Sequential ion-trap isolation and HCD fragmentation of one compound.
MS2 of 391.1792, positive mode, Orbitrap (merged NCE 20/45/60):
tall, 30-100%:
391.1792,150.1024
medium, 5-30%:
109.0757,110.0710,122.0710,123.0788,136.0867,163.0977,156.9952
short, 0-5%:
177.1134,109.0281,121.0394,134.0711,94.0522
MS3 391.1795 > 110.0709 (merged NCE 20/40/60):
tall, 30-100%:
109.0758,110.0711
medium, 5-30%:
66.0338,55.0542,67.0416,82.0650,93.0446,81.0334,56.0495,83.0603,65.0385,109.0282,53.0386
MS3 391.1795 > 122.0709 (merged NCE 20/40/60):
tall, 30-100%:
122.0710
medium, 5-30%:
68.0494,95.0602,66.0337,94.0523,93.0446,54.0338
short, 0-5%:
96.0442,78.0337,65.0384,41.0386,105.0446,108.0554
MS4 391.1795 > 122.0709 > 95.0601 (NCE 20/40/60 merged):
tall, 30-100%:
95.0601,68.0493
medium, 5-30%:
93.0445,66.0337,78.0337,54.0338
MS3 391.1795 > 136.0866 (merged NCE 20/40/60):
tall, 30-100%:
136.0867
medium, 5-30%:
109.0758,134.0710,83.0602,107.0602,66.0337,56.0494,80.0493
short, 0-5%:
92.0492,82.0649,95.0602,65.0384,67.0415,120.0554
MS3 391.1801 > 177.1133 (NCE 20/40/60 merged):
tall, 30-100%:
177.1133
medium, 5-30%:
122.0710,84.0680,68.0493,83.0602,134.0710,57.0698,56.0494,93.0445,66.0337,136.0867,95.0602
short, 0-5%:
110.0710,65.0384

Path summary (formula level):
C19H27N4O3S+ -(C14H19NO3S)-> C5H8N3+
C19H27N4O3S+ -(C13H19NO3S)-> C6H8N3+ -(CHN)-> C5H7N2+
C19H27N4O3S+ -(C12H17NO3S)-> C7H10N3+
C19H27N4O3S+ -(C10H14O3S)-> C9H13N4+
{"adduct": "[M+H]+", "formula": "C19H26N4O3S", "smiles": "C1CN(c2ncncc2C)CCN1S(=O)(=O)c1ccc(OCCCC)cc1"}
